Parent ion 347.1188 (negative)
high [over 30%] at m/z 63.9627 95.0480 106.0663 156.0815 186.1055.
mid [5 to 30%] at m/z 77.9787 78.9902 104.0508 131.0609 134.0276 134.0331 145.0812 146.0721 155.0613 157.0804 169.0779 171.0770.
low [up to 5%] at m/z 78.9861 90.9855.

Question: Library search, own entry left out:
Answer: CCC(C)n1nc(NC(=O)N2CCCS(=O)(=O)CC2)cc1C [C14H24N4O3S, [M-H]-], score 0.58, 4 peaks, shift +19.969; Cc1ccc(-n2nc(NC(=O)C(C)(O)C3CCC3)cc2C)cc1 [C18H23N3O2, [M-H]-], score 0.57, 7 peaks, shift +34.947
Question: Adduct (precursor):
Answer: [M-H]-
Question: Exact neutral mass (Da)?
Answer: 348.1256
Question: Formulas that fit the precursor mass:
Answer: C16H20N4O3S (+1.3 ppm), C10H25ClN4O5S (+7.6 ppm), C14H19F3N4OS (+8.4 ppm); 86 CHNOPSFCl formulas within 10 ppm
Question: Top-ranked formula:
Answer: C16H20N4O3S
Question: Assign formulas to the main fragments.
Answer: 169.0779 C11H9N2-, 155.0613 C10H7N2-, 134.0276 C4H8NO2S-, 90.9855 C2H3O2S-, 78.9861 CH3O2S-, 77.9787 CH2O2S-, 63.9627 O2S-
Question: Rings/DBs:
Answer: 9
Question: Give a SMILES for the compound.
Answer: Cc1ccc(-n2nc(NC(=O)N3CCS(=O)(=O)CC3)cc2C)cc1
Question: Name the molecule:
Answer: N-[5-methyl-1-(4-methylphenyl)-1H-pyrazol-3-yl]-1,1-dioxo-1lambda6-thiomorpholine-4-carboxamide
Question: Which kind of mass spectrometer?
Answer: Bruker timsTOF Pro 2
Question: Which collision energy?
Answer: 60 eV
Question: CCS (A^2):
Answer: 193.0
